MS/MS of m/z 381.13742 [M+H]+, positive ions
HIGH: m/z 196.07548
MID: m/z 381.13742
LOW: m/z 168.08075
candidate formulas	C20H20N4O2S (-1.5 ppm), C14H19F3N4O5 (-1.6 ppm), C11H20N6O9 (+2.5 ppm), C15H23F2N2O5P (-2.9 ppm); 65 CHNOPSFCl formulas within 5 ppm
formula	C20H20N4O2S
fragments	196.07548 C13H10NO+
rdbe	13
smiles	O=C(Oc1nsnc1N1CCCCC1)N(c1ccccc1)c1ccccc1
instrument	Orbitrap ID-X
collision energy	NCE 15%
